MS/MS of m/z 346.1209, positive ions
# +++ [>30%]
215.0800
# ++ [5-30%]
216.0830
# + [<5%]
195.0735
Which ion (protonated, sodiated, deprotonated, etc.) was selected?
[M+H]+
Elemental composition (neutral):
C15H18F3N3OS
Q: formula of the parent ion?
C15H19F3N3OS+
Suggested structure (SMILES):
O=C(C1CCCN1c1cccc(C(F)(F)F)n1)N1CCSCC1
MS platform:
Bruker timsTOF Pro 2
Which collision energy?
40 eV
Collision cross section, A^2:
170.8
